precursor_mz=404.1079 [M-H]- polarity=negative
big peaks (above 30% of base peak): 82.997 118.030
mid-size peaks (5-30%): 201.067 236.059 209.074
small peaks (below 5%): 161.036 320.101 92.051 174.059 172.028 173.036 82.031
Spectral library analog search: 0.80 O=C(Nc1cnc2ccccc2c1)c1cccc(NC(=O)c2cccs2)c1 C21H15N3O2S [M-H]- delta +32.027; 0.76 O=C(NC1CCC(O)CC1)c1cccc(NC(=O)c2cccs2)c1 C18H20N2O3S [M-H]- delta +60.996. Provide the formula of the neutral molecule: C22H19N3O3S. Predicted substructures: amide; benzene ring; thiophene. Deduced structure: O=C(Nc1cccc(C(=O)NC2CC2)c1)c1ccc(NC(=O)c2cccs2)cc1. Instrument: Bruker timsTOF Pro 2. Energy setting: 60 eV. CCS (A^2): 203.3.
